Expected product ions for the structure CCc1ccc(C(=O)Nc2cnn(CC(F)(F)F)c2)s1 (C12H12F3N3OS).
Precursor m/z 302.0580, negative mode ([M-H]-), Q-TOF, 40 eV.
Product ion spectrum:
STRONG, > 30 % | 111.028 [C6H7S-]
MEDIUM, 5–30 % | 108.020 [C4H2N3O-], 115.012, 122.016 [C5HFN3-], 123.000, 143.005, 150.011 [C6HFN3O-], 163.012, 170.017 [C6H2F2N3O-]
WEAK, ≤ 5 % | 96.004, 135.016, 219.048
Collision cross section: 169.4
